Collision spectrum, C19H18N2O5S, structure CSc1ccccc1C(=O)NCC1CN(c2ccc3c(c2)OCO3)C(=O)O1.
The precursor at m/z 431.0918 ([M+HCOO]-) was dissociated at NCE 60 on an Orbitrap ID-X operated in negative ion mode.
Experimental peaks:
44.9979	67
65.9983	27
68.0140	7
95.0138	41
107.0376	18
108.0455	54
134.0069	6
134.0248	24
136.0404	100
149.0067	7
152.0354	14
162.0385	14
